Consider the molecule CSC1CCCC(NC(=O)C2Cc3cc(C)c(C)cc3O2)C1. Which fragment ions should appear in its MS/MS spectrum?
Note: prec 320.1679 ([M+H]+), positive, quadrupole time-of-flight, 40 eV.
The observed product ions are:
- Intense, > 30 %: 147.0810	119.0862
- Moderate, 5–30 %: 98.0969	81.0706	79.0550
- Faint, ≤ 5 %: 175.0763	129.0724	91.0546
CCS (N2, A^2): 181.2
